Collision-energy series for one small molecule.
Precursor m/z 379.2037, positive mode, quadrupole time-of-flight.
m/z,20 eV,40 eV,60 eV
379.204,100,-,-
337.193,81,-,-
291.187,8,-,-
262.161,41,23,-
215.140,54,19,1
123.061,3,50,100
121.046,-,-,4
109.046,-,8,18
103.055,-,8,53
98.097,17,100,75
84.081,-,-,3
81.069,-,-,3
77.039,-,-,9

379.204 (C20H28FN2O4+) rules the low-energy spectrum, and 123.061 (C8H8F+) rules the high-energy one.
- Precursor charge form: [M+H]+
- Write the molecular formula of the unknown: C20H27FN2O4
- Proposed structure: CC(=O)N(CC(=O)O)C1CCCN(C(=O)CC(C)c2ccccc2F)CC1
